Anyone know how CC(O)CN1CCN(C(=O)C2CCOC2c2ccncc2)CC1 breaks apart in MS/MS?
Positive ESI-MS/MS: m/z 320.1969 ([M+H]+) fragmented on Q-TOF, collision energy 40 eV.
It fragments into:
pic 80.050 / 0.032;
pic 84.081 / 0.025;
pic 98.096 / 0.045;
pic 108.045 / 0.067;
pic 112.076 / 0.030;
pic 113.072 / 0.048;
pic 120.081 / 0.032;
pic 122.060 / 0.029;
pic 127.124 / 0.170;
pic 138.092 / 0.058;
pic 142.111 / 0.028;
pic 143.118 / 0.046;
pic 145.134 / 0.189;
pic 146.061 / 0.034;
pic 148.040 / 0.329;
pic 148.076 / 1.000;
pic 153.103 / 0.065;
pic 170.118 / 0.034;
pic 171.114 / 0.085;
pic 320.198 / 0.045
